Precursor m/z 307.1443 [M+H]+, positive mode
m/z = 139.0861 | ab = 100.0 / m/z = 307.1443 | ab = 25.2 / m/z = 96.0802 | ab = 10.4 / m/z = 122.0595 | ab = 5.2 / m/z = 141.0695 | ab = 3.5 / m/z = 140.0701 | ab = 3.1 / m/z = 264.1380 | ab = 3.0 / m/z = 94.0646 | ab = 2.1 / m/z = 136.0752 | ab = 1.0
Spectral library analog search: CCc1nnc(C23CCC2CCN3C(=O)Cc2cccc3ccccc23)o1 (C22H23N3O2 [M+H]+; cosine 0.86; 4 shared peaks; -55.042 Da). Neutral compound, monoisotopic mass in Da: 306.1368. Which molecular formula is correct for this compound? C19H18N2O2. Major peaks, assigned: 141.0695 C11H9+, 139.0861 C7H11N2O+, 122.0595 C7H8NO+, 96.0802 C6H10N+. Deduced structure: O=C(Cc1cccc2ccccc12)Nc1onc2c1CCCC2. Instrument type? Orbitrap ID-X. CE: NCE 20.
